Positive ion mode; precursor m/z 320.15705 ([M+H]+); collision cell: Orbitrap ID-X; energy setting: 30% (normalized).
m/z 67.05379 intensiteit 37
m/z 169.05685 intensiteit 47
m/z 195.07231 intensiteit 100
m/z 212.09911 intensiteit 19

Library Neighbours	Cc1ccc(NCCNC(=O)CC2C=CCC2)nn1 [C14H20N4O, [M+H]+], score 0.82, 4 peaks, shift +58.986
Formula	C17H19F2N3O
Smiles	CC(NC(=O)CC1C=CCC1)c1nc2ccccc2n1C(F)F
